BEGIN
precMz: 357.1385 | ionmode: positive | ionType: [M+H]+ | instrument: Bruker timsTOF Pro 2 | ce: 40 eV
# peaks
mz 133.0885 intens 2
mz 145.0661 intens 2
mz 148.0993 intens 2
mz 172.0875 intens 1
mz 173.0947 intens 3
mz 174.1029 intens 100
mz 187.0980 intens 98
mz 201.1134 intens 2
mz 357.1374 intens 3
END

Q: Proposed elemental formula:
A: C18H20N4O2S
Q: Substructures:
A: sulfonamide; benzene ring
Q: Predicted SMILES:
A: c1cc(C(C)N(C)S(=O)(=O)Cc2ccccc2)ccc1-n1cncn1
